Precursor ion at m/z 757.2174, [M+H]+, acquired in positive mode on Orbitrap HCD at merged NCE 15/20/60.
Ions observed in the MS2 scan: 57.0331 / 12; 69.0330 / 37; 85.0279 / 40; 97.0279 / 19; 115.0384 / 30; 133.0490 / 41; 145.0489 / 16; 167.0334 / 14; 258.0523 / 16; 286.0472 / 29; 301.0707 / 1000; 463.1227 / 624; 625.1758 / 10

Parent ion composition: C33H41O20+. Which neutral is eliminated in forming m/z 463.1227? C11H18O9. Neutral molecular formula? C33H40O20. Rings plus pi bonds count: 14. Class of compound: Flavonoids. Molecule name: Complanatoside b. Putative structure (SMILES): COc1cc(O)c2c(=O)c(OC3OC(CO)C(O)C(O)C3OC3OCC(O)(CO)C3O)c(-c3ccc(OC4OC(CO)C(O)C(O)C4O)cc3)oc2c1. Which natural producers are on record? Astragalus complanatus.
